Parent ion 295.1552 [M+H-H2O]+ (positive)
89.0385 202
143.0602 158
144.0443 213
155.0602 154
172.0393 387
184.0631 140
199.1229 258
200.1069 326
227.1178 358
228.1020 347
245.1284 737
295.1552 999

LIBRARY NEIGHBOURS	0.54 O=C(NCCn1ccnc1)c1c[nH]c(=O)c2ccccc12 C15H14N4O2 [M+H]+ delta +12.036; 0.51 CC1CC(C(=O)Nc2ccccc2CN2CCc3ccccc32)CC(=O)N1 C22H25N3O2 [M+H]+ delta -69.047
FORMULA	C17H20N4O2
RDBE	10
SMILES	CC(C)Cn1ccc2c(OCC(=O)Nc3ccn[nH]3)cccc21
NAME	2-((1-isobutyl-1H-indol-4-yl)oxy)-N-(1H-pyrazol-3-yl)acetamide
INSTRUMENT	Orbitrap ID-X, MSn scans merged into one pseudo-MS2
COLLISION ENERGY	stepped or merged NCE 20/40/45/60
